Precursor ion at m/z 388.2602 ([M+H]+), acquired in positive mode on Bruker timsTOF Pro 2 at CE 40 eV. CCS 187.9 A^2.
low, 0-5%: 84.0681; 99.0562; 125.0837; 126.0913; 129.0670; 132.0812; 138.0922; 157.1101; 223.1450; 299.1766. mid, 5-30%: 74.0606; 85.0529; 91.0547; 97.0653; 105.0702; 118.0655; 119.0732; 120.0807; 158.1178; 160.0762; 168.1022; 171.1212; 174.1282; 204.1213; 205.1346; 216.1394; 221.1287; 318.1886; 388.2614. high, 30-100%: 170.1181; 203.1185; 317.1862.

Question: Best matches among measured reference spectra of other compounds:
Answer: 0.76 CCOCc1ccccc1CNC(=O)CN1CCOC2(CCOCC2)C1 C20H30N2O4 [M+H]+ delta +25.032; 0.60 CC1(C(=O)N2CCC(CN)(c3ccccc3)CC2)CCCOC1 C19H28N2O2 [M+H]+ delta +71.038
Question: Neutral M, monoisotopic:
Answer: 387.2522
Question: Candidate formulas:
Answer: C22H33N3O3 (+1.9 ppm), C12H31F2N9O3 (+2.9 ppm), C27H33NO (-8.5 ppm); 30 CHNOPSFCl formulas within 10 ppm
Question: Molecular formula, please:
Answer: C22H33N3O3
Question: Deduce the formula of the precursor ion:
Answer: C22H34N3O3+
Question: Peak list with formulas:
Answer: 317.1862 C18H25N2O3+; 203.1185 C12H15N2O+; 170.1181 C9H16NO2+; 160.0762 C10H10NO+; 119.0732 C8H9N+
Question: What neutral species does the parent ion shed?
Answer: C4H9N (pyrrolidine) to 317.1862
Question: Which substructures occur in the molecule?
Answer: amide; tertiary amine; benzene ring; morpholine; pyrrolidine
Question: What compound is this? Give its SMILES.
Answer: O=C(CN1CCOC2(CCOCC2)C1)NCc1ccc(CN2CCCC2)cc1
